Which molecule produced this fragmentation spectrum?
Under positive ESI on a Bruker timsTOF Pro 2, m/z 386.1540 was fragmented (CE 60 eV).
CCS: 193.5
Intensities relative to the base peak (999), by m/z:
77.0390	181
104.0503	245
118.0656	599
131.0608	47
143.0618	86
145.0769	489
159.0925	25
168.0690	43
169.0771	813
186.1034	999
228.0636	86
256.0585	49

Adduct [M+H]+ -> M = 386.1540 - 1.0073 = 385.1467 Da
Got 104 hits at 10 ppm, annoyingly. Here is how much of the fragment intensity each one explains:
C18H17F2N7O +1.2 ppm, 100%
C15H18F3N7O2 -1.8 ppm, 100%
C20H23N3O3S +1.8 ppm, 99%
C18H25F2N3S2 +2.4 ppm, 99%
C16H22F2N5O2P -3.1 ppm, 99%
NOTE: C20H23N3O3S and C18H17F2N7O tie on coverage -> reporting C20H23N3O3S (+1.8 ppm, RDBE 11)
Candidate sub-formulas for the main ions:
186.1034 C11H12N3+, loss of C9H12O3S
169.0771 C11H9N2+, loss of C9H15NO3S
77.0390 C6H5+, loss of C14H19N3O3S; phenyl
Record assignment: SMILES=COc1cc(C)c(S(=O)(=O)Nc2c(C)nn(-c3ccccc3)c2C)cc1C; formula=C20H23N3O3S
